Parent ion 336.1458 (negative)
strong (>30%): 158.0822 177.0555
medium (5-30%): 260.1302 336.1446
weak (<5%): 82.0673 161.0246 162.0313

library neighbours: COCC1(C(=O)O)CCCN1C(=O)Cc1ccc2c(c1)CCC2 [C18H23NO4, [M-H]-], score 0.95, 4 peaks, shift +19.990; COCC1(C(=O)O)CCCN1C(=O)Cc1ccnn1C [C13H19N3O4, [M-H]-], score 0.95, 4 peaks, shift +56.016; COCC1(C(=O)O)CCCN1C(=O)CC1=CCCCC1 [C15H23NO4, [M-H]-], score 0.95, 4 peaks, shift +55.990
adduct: [M-H]-
neutral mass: 337.1525
candidate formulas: C17H23NO6 (+1.6 ppm), C18H24FNO2S (+5.6 ppm), C17H24ClN3O2 (-7.8 ppm); 37 CHNOPSFCl formulas within 10 ppm
formula: C17H23NO6
fragments: 260.1302 C15H18NO3-; 177.0555 C10H9O3-; 158.0822 C7H12NO3-
rdbe: 7
smiles: COCC1(C(=O)O)CCCN1C(=O)Cc1c(OC)cccc1OC
instrument: Bruker timsTOF Pro 2
collision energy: 20 eV
ccs: 178.1
